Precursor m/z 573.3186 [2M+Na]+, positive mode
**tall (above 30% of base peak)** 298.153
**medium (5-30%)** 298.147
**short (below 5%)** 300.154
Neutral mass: 275.1634. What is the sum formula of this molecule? C15H21N3O2. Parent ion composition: C30H42N6NaO4+. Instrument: Bruker timsTOF Pro 2. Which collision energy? 40 eV. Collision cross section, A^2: 240.2.
